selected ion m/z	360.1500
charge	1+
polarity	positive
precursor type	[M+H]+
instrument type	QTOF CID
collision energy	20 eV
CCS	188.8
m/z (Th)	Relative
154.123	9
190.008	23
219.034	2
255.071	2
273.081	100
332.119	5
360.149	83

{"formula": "C17H21N5O2S", "precursor_ion": "C17H22N5O2S+", "fragments": "332.119 C15H18N5O2S+, 273.081 C13H13N4OS+, 190.008 C8H4N3OS+, 154.123 C9H16NO+", "name": "4-[(2R,3R)-2-methyl-1-[2-(pyrazin-2-yl)-1,3-thiazole-4-carbonyl]pyrrolidin-3-yl]morpholine", "smiles": "N1(C(=O)c2csc(-c3cnccn3)n2)CCC(N2CCOCC2)C1C"}
